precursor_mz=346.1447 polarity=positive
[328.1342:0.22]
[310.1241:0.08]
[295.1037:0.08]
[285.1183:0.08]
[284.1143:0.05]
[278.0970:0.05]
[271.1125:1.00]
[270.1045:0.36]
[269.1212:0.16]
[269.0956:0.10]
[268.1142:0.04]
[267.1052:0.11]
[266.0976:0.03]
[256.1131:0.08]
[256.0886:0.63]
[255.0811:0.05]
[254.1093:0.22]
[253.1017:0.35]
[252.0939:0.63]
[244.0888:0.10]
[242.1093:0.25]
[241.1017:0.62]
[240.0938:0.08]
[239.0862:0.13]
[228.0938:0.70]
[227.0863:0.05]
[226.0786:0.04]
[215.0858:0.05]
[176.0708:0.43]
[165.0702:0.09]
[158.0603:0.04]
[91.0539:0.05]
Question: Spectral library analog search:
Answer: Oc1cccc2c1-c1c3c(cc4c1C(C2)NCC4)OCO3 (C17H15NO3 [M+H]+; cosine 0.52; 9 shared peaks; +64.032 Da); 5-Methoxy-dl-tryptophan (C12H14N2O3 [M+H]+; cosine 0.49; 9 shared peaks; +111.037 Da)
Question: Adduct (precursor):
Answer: [M+H]+
Question: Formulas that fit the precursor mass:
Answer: C19H20FNO4 (-0.6 ppm), C10H22F2N5O4P (-0.9 ppm), C22H19NO3 (+2.7 ppm), C12H26ClFN3O3P (-2.9 ppm), C14H29ClFNOS2 (+3.2 ppm); 33 CHNOPSFCl formulas within 5 ppm
Question: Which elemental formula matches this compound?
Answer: C22H19NO3
Question: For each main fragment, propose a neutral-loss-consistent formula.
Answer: 271.1125 C20H15O+; 252.0939 C20H12+; 241.1017 C19H13+; 228.0938 C18H12+; 176.0708 C10H10NO2+
Question: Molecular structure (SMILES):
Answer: COc1ccc(C=CC(=O)NO)c(-c2ccc(-c3ccccc3)cc2)c1
Question: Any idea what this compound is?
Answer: HDAC8-IN-1
Question: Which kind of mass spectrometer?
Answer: Orbitrap ID-X
Question: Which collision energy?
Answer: 60% (normalized)
